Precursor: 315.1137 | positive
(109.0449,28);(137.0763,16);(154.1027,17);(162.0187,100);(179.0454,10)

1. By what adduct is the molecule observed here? [M+H]+
2. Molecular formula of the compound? C17H15FN2O3
3. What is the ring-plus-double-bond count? 11
4. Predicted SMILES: CC(CNC(=O)c1cccc2[nH]c(=O)oc12)c1cccc(F)c1
5. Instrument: Orbitrap ID-X
6. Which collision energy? NCE 30%
